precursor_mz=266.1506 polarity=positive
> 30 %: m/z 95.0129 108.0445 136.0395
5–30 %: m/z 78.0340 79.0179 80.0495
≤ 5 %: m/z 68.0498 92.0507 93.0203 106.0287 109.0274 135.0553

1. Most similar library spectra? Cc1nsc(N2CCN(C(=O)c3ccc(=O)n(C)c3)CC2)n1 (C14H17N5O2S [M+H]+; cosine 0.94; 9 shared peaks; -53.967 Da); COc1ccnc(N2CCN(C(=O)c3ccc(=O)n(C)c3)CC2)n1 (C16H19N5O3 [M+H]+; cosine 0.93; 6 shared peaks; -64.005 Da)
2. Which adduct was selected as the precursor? [M+H]+
3. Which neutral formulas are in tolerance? C13H19N3O3 (+2.6 ppm), C12H24ClNO3 (-4.3 ppm), C7H20N7O2P (+6.5 ppm); 10 CHNOPSFCl formulas within 10 ppm
4. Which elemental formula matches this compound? C13H19N3O3
5. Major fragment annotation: 136.0395 C7H6NO2+; 108.0445 C6H6NO+; 80.0495 C5H6N+; 79.0179 C5H3O+; 78.0340 C5H4N+
6. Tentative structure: Cn1cc(C(=O)NCCN2CCOCC2)ccc1=O
7. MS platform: Bruker timsTOF Pro 2
8. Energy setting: 60 eV
9. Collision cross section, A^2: 165.4
